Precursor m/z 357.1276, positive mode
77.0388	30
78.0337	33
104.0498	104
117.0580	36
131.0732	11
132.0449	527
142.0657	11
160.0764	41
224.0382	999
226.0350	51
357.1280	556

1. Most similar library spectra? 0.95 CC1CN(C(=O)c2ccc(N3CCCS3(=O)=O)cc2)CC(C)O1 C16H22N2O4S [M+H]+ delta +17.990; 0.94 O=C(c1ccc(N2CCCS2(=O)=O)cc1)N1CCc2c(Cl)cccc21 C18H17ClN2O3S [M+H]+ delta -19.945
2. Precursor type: [M+H]+
3. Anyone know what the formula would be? C19H20N2O3S
4. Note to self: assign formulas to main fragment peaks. 224.0382 C10H10NO3S+, 160.0764 C10H10NO+, 132.0449 C8H6NO+, 117.0580 C8H7N+, 104.0498 C7H6N+
5. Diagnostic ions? 77.0388 = phenyl
6. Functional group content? amide, aniline nitrogen, sulfonamide, benzene ring
7. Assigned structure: CC1Cc2ccccc2N1C(=O)c1ccc(N2CCCS2(=O)=O)cc1
8. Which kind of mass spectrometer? Bruker timsTOF Pro 2
9. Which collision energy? 20/40/60 eV combined
10. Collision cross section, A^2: 187.3
